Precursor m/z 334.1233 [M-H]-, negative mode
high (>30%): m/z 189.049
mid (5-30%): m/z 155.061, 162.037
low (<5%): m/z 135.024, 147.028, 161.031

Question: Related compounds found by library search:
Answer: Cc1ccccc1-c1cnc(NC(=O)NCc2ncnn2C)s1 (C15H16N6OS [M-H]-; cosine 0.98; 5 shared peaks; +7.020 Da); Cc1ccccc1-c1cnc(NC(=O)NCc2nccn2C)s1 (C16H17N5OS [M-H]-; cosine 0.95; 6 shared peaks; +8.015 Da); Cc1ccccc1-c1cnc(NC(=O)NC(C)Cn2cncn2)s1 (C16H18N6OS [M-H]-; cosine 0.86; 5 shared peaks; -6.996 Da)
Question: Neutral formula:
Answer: C16H21N3O3S
Question: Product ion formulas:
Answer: 189.049 C10H9N2S-, 162.037 C9H8NS-
Question: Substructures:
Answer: alcohol, methoxy, urea, benzene ring, thiazole
Question: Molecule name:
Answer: 3-(1-hydroxy-4-methoxybutan-2-yl)-1-[5-(2-methylphenyl)-1,3-thiazol-2-yl]urea
Question: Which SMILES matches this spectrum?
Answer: c1(-c2cnc(NC(=O)NC(CO)CCOC)s2)ccccc1C
Question: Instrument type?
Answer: Bruker timsTOF Pro 2
Question: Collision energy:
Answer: 40 eV
Question: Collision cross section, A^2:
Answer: 187.5
